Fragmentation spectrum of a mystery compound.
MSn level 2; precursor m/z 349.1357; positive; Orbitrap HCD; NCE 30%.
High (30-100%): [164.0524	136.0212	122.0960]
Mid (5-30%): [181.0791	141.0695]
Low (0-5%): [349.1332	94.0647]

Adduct [M+H]+ -> M = 349.1357 - 1.0073 = 348.1284 Da
Accurate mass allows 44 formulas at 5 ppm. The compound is C21H20N2OS (-3.5 ppm, 13 rings plus double bonds).
The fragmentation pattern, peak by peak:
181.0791 C9H13N2S+, loss of C12H8O
164.0524 C9H10NS+, loss of C12H11NO
141.0695 C11H9+, loss of C10H12N2OS
136.0212 C7H6NS+, loss of C14H15NO
122.0960 C8H12N+, loss of C13H9NOS
94.0647 C6H8N+, loss of C15H13NOS
Fragment-to-structure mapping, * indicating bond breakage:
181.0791 *NC(=S)N(CC)c1ccccc1
164.0524 *C(=S)N(CC)c1ccccc1
141.0695 *Cc1cccc2ccccc12
136.0212 *C(=S)N(*)c1ccccc1
Record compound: N-ethyl-N'-(1-naphthylacetyl)-N-phenylthiourea [C21H20N2OS] CCN(C(=S)NC(=O)Cc1cccc2ccccc12)c1ccccc1
Remember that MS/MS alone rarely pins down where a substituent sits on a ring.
